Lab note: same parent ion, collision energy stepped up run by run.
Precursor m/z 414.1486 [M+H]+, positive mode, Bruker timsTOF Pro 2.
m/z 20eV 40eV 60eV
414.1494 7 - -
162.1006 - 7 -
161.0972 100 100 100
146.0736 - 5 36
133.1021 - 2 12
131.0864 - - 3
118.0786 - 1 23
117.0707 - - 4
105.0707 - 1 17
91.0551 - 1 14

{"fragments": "161.0972 C11H13O+, 133.1021 C10H13+, 118.0786 C9H10+, 91.0551 C7H7+", "formula": "C21H23N3O4S", "smiles": "c1cc(C(=O)Oc2cc(N)n(S(=O)(=O)c3ccc(C)cc3)n2)ccc1C(C)(C)C"}
